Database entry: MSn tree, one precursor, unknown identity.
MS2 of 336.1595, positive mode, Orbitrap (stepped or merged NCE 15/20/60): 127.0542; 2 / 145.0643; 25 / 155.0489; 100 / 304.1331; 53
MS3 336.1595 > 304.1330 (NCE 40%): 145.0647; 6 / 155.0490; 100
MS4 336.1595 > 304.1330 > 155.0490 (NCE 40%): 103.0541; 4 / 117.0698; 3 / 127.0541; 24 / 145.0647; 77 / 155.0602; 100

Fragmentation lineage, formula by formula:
C21H22NO3+ -(CH4O)-> C20H18NO2+ -(C9H11NO)-> C11H7O+
Ion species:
[M+H]+
Formula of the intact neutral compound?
C21H21NO3
Report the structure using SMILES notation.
COc1cccc(C(CNC(=O)c2cccc3ccccc23)OC)c1
